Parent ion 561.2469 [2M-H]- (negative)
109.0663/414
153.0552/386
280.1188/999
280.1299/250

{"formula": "C14H19NO5", "fragments": "280.1188 C14H18NO5-, 109.0663 C7H9O-", "groups": "carboxylic acid; amide; morpholine; furan", "smiles": "CCc1cc(C)c(C(=O)N2CCOC(CC(=O)O)C2)o1", "name": "2-[4-(5-ethyl-3-methylfuran-2-carbonyl)morpholin-2-yl]acetic acid", "instrument": "Bruker timsTOF Pro 2", "collision_energy": "stepped 20/40/60 eV", "ccs": "229.1"}
